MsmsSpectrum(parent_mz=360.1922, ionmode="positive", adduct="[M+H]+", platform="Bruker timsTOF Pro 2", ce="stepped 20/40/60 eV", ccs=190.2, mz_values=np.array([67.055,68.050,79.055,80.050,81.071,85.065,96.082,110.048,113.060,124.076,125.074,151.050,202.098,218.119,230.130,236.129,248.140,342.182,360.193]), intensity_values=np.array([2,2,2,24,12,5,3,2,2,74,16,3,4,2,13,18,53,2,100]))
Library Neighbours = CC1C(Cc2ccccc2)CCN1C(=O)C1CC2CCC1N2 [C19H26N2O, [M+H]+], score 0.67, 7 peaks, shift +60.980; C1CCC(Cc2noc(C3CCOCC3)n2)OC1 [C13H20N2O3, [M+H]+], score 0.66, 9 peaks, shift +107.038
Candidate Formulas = C12H25N9O2S (-0.7 ppm), C19H25N3O4 (+1.2 ppm), C16H26FN3O5 (-2.0 ppm), C15H21N9O2 (+8.6 ppm); 49 CHNOPSFCl formulas within 10 ppm
Formula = C19H25N3O4
Precursor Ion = C19H26N3O4+
Smiles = C1C(C(=O)Nc2ccc(OC)nc2)C2CCC1N2C(=O)C1CCOCC1
